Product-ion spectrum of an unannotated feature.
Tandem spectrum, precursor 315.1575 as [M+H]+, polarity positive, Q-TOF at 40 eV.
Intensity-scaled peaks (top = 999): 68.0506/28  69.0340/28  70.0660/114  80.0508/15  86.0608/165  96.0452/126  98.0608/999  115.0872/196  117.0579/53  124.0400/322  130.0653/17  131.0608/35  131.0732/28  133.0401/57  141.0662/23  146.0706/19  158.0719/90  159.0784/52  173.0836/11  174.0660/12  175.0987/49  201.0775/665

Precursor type [M+H]+; M(neutral) = 315.1575 - 1.0073 = 314.1502 Da.
For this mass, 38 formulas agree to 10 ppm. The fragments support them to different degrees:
C15H18N6O2 +3.5 ppm, 100%
C10H19ClN10 +6.2 ppm, 96%
C14H22N2O6 +7.8 ppm, 93%
C10H16F2N10 -8.0 ppm, 89%
Fragment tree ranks C15H18N6O2 first (+3.5 ppm, RDBE 10).
The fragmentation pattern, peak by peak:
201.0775 C10H9N4O+, loss of C5H10N2O
158.0719 C9H8N3+, loss of C6H11N3O2
133.0401 C7H5N2O+, loss of C8H14N4O
124.0400 C6H6NO2+, loss of C9H13N5
115.0872 C5H11N2O+, loss of C10H8N4O
98.0608 C5H8NO+, loss of C10H11N5O
96.0452 C5H6NO+, loss of C10H13N5O
86.0608 C4H8NO+, loss of C11H11N5O
70.0660 C4H8N+, loss of C11H11N5O2; pyrrolinium (proline/pyrrolidine immonium)
Q: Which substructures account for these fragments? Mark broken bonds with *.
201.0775 *C(=O)NCc1ccnc(-n2cccn2)c1
158.0719 *Cc1ccnc(-n2cccn2)c1
133.0401 *C(=O)NCc1ccnc(*)c1
124.0400 *C(=O)C1CCN(C(*)=O)C1
With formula C15H18N6O2, the structure that explains the spectrum is NC(=O)C1CCN(C(=O)NCc2ccnc(-n3cccn3)c2)C1.
